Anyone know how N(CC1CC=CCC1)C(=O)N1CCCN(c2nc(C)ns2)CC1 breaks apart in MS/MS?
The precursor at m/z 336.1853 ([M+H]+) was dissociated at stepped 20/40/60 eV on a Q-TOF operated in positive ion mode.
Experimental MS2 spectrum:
m/z:87.0013; rel:3 / m/z:88.0217; rel:3 / m/z:95.0861; rel:3 / m/z:101.0175; rel:6 / m/z:113.0175; rel:4 / m/z:115.0333; rel:10 / m/z:128.0286; rel:9 / m/z:141.0491; rel:4 / m/z:142.0442; rel:13 / m/z:156.0598; rel:25 / m/z:171.0705; rel:3 / m/z:197.0496; rel:13 / m/z:199.1018; rel:100 / m/z:201.0983; rel:6 / m/z:225.0809; rel:20 / m/z:336.1857; rel:67
